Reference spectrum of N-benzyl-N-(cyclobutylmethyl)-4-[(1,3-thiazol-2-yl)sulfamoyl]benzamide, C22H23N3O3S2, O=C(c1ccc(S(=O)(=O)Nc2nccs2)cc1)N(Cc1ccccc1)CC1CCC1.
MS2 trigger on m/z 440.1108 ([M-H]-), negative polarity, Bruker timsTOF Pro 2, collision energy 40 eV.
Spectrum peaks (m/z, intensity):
minor at m/z 440.113.
moderate at m/z 187.100, 97.994.
major at m/z 342.118, 294.151, 278.155.
Collision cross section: 204.6
